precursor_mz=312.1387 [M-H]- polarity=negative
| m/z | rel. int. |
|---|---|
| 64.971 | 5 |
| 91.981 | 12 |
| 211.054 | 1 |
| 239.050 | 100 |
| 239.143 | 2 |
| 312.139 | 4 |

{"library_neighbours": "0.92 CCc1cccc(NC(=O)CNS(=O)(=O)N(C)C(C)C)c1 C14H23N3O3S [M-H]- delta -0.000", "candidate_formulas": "C14H23N3O3S (-0.1 ppm), C12H25F2N3S2 (+0.6 ppm), C15H24NO4P (+5.4 ppm), C16H21F2NO3 (-9.5 ppm); 34 CHNOPSFCl formulas within 10 ppm", "formula": "C14H23N3O3S", "fragments": "239.050 C10H11N2O3S-, 91.981 CH2NO2S-, 64.971 HO2S-", "smiles": "CCc1cccc(NC(=O)CNS(=O)(=O)N(CC)CC)c1", "instrument": "Bruker timsTOF Pro 2", "collision_energy": "20 eV", "ccs": "179.8"}
